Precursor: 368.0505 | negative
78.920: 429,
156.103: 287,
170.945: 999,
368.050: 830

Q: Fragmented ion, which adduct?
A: [M-H]-
Q: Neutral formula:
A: C16H20BrNO4
Q: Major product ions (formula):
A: 170.945 C6H4BrO-; 156.103 C8H14NO2-; 78.920 Br-
Q: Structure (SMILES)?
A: O=C(O)CCC1CCCN(C(=O)COc2cccc(Br)c2)C1
Q: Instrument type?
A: Bruker timsTOF Pro 2
Q: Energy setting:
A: 20/40/60 eV combined
Q: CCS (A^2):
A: 181.2
